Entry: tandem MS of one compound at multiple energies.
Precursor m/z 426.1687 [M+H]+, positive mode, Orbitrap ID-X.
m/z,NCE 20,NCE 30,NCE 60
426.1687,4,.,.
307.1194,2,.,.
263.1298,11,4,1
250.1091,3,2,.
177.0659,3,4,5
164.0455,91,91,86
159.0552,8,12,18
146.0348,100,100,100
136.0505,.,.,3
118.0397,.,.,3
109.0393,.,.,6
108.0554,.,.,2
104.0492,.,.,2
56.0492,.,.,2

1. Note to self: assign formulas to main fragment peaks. 263.1298 C16H15N4+, 159.0552 C9H7N2O+, 146.0348 C7H4N3O+
2. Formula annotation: C23H19N7O2
3. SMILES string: Cc1cc(NC(=O)c2nn(C)c3ccccc23)ccc1NC(=O)c1cnn2cccnc12
